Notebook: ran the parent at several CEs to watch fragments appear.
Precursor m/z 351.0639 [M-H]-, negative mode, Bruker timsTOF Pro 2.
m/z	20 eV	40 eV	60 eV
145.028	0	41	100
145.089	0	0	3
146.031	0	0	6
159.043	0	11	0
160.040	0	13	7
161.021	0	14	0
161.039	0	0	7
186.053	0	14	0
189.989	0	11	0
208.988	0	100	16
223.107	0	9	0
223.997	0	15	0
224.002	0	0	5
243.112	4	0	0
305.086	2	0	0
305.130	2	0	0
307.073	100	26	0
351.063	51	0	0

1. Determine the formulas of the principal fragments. 307.073 C12H14F3N2O2S-
2. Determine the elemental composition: C13H15F3N2O4S
3. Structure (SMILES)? O=C(O)CN1CCN(S(=O)(=O)c2cccc(C(F)(F)F)c2)CC1
